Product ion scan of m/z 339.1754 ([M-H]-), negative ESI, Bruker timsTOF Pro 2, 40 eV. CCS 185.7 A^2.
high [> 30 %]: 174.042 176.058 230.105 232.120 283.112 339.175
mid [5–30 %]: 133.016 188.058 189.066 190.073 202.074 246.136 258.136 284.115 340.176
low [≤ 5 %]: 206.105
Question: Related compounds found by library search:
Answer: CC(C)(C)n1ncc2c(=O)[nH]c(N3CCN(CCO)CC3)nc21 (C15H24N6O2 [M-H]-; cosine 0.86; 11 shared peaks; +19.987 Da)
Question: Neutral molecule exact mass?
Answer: 340.1823
Question: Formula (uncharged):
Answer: C15H22F2N6O
Question: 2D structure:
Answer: C(C)(C)(C)n1ncc2c(=O)[nH]c(N3CCN(CC(F)F)CC3)nc21
